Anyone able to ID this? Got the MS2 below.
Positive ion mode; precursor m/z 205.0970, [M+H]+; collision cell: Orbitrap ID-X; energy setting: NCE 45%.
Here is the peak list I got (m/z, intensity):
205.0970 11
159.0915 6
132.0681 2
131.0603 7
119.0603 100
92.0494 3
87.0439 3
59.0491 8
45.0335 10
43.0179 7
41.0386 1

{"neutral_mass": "204.0899", "formula": "C11H12N2O2", "groups": "carboxylic acid, benzene ring, imidazole", "smiles": "CC(Cn1cnc2ccccc21)C(=O)O"}
